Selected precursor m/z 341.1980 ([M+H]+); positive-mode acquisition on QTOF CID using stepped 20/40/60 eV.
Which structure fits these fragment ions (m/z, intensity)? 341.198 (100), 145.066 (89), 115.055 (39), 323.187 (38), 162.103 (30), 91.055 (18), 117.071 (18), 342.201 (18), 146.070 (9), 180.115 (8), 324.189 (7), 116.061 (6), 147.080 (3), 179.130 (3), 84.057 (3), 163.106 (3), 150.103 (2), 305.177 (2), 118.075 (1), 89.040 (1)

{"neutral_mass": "340.1899", "precursor_ion": "C19H25N4O2+", "fragments": "323.187 C19H23N4O+; 180.115 C9H14N3O+; 162.103 C9H12N3+; 147.080 C10H11O+; 145.066 C10H9O+; 117.071 C9H9+; 115.055 C9H7+; 91.055 C7H7+", "diagnostic_ions": "91.055 = benzyl/tropylium", "formula": "C19H24N4O2", "groups": "amide; alcohol; benzene ring", "smiles": "Cn1cnnc1C1CC(O)C(CNC(=O)c2cccc(C3CC3)c2)C1", "name": "3-cyclopropyl-N-{[(1R,2R,4S)-2-hydroxy-4-(4-methyl-4H-1,2,4-triazol-3-yl)cyclopentyl]methyl}benzamide"}
